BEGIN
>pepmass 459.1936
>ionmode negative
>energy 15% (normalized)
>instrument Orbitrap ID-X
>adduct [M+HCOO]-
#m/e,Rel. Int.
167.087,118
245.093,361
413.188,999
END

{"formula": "C26H26N2O3", "smiles": "O=C(NCC1CCCO1)c1cccc(NC(=O)C(c2ccccc2)c2ccccc2)c1"}
